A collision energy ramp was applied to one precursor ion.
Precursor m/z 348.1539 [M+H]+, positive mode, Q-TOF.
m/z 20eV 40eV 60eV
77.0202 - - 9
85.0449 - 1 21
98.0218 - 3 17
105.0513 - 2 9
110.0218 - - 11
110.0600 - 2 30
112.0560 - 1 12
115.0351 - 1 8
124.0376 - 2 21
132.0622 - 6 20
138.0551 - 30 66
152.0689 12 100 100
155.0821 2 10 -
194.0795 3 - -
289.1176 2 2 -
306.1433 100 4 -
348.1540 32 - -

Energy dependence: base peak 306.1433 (C13H19F3N3O2+) at low CE -> 152.0689 (C6H9F3N+) at high CE.
{"formula": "C15H20F3N3O3", "smiles": "CCCc1nc(C(=O)NC2CCC(C(F)(F)F)N(C(C)=O)C2)co1"}
